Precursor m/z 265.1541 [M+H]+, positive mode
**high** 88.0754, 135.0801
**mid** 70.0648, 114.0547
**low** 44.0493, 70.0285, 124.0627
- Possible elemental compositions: C9H21ClN6O (+1.1 ppm), C12H22F2N2S (-1.3 ppm), C8H21N6O2P (+1.8 ppm), C14H20N2O3 (-2.2 ppm), C7H17FN8O2 (+3.7 ppm); 7 CHNOPSFCl formulas within 5 ppm
- Which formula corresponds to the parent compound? C14H20N2O3
- Fragment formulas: 135.0801 C9H11O+, 114.0547 C5H8NO2+, 88.0754 C4H10NO+, 70.0648 C4H8N+
- Give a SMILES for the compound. COc1cc(C)cc(CNC(=O)N2CCOCC2)c1
- Instrument: Orbitrap ID-X
- Collision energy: NCE 30%
